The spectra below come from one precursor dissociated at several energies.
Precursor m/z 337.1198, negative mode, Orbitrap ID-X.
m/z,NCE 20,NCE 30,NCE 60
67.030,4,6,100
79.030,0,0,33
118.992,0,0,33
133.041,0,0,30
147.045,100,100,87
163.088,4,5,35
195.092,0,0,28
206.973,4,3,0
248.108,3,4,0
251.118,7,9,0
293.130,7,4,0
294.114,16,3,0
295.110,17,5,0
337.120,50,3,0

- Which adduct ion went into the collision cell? [M-H]-
- Determine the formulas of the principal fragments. 295.110 C17H15N2O3-, 294.114 C18H16NO3-, 163.088 C9H11N2O-, 147.045 C9H7O2-, 133.041 C7H5N2O-
- From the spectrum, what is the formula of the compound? C19H18N2O4
- Proposed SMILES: CCC(=O)Nc1ccc(NC(=O)CC2OC(=O)c3ccccc32)cc1
